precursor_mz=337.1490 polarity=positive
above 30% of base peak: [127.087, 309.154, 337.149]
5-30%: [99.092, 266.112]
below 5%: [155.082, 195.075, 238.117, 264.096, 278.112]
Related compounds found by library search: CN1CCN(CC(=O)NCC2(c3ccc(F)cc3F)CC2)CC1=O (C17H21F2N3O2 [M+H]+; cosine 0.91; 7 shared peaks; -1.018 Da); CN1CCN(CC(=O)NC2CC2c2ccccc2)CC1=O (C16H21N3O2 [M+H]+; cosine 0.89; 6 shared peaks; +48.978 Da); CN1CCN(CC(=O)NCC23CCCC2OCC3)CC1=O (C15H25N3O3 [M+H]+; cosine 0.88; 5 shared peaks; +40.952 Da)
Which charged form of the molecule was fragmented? [M+H]+
Exact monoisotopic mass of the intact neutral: 336.1409
Which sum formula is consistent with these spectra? C13H19F3N4O3
Peak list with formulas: 309.154 C12H20F3N4O2+; 266.112 C10H15F3N3O2+; 195.075 C7H10F3N2O+; 127.087 C6H11N2O+; 99.092 C5H11N2+
List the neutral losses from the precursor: CO (carbon monoxide) to 309.154
What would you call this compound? 1-methyl-4-{2-oxo-2-[3-oxo-4-(2,2,2-trifluoroethyl)piperazin-1-yl]ethyl}piperazin-2-one
Putative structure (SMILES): CN1CCN(CC(=O)N2CCN(CC(F)(F)F)C(=O)C2)CC1=O
Instrument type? Bruker timsTOF Pro 2
Energy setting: 20 eV
Collision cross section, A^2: 176.0
